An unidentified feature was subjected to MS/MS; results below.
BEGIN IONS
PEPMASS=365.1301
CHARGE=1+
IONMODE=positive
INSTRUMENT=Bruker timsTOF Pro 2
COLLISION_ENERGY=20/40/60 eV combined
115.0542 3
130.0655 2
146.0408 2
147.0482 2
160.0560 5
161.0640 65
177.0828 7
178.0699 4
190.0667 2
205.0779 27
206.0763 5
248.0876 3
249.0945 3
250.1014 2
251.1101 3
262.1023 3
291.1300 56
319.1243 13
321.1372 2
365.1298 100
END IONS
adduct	[M+H]+
formula	C21H17FN2O3
smiles	Cc1cc(C(=O)NC2(C(=O)O)Cc3ccccc3C2)c2ccc(F)cc2n1
